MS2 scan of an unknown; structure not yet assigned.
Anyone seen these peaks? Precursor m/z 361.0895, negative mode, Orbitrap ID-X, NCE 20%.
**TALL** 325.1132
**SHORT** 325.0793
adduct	[M+Cl]-
neutral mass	326.1201
fragments	325.1132 C17H17N4OS-
formula	C17H18N4OS
name	3-(DIMETHYLAMINO)-N-[2-METHYL-5-(1H-PYRAZOL-5-YL)THIOPHEN-3-YL]BENZAMIDE
smiles	Cc1sc(-c2ccn[nH]2)cc1NC(=O)c1cccc(N(C)C)c1
